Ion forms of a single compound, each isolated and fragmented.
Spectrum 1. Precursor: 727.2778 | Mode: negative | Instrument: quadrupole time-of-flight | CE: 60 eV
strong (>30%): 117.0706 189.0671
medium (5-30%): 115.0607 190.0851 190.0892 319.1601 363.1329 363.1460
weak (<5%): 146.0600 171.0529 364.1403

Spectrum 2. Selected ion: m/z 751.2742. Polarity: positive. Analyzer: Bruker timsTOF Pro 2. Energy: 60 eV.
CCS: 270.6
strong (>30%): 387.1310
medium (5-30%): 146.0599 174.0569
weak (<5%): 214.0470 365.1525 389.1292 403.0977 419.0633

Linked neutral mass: 364.1425 from 727.2778 as [2M-H]-, 364.1425 from 751.2742 as [2M+Na]+
State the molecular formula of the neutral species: C21H20N2O4. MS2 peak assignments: from the [2M+Na]+ precursor, 387.1310 C21H20N2NaO4+; 174.0569 C10H8NO2+; 146.0599 C9H8NO+. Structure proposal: O=C(O)C1CN(C(=O)CN2Cc3ccccc3C2=O)CC1c1ccccc1.
